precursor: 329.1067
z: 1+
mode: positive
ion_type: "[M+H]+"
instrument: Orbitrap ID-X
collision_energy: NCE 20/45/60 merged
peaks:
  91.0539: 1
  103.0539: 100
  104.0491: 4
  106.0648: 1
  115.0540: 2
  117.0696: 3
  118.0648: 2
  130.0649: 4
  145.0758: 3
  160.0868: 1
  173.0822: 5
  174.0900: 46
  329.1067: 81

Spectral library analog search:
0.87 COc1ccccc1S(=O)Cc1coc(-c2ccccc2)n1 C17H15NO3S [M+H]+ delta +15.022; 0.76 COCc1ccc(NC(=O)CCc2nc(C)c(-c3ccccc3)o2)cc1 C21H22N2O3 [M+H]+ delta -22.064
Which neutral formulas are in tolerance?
C16H16N4O2S (+0.1 ppm), C17H22Cl2O2 (-0.8 ppm), C16H13F5N2 (-1.4 ppm), C14H21N2O3PS (-5.0 ppm); 35 CHNOPSFCl formulas within 5 ppm
Identify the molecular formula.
C16H16N4O2S
Output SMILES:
N(n1nnc(-c2ccccc2)c1C)S(=O)(=O)c1ccc(C)cc1
So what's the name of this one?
4-methyl-N-(5-methyl-4-phenyl-1H-1,2,3-triazol-1-yl)benzenesulfonamide
